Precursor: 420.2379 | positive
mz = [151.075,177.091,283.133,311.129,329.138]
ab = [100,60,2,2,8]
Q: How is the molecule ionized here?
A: [M+NH4]+
Q: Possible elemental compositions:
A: C23H30O6 (-0.4 ppm), C14H32FN4O6P (-0.7 ppm), C13H31FN6O5S (-5.0 ppm); 44 CHNOPSFCl formulas within 5 ppm
Q: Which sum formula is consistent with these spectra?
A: C23H30O6
Q: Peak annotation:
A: 329.138 C19H21O5+, 177.091 C11H13O2+, 151.075 C9H11O2+
Q: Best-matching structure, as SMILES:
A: COc1ccc(CCC(O)c2cccc(OCC(=O)OC(C)(C)C)c2)cc1OC
Q: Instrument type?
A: Orbitrap ID-X
Q: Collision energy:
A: NCE 20
